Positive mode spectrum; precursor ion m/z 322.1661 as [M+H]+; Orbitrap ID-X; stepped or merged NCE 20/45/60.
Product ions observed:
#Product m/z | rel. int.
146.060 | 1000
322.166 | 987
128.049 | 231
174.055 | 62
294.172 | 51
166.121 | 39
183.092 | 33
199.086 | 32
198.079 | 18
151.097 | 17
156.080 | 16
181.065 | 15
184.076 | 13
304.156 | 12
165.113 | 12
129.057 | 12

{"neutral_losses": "CO (carbon monoxide) to 294.172", "formula": "C18H19N5O", "smiles": "O=C(c1ccc2ccccc2n1)N1CCn2c(nnc2C(C)C)C1", "name": "2-[3-(PROPAN-2-YL)-5H,6H,7H,8H-[1,2,4]TRIAZOLO[4,3-A]PYRAZINE-7-CARBONYL]QUINOLINE"}
